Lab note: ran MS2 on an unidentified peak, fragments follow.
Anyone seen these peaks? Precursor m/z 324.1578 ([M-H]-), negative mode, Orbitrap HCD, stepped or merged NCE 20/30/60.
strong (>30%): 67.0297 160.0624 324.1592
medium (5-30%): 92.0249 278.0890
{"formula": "C16H19N7O", "groups": "alcohol; imidazole; pyrazole; pyrimidine", "smiles": "OC1CC(Cn2cccn2)CC1Nc1nccc(-n2ccnc2)n1"}
